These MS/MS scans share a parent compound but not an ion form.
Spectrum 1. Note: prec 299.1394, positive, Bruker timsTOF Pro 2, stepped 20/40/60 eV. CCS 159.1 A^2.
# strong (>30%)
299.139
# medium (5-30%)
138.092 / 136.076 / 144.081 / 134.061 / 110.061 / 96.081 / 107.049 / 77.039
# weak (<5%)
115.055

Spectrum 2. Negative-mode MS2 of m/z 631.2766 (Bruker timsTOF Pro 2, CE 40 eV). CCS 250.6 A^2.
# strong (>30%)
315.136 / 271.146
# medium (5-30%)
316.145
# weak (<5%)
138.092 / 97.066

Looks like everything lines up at 316.1427 from 299.1394 as [M+H-H2O]+; 316.1419 from 631.2766 as [2M-H]- neutral.
{"formula": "C17H20N2O4", "fragments": "from the [2M-H]- precursor, 315.136 C17H19N2O4-, 271.146 C16H19N2O2-, 138.092 C8H12NO-", "smiles": "Cc1noc(C)c1CC(C)C(=O)NCc1cccc(C(=O)O)c1"}
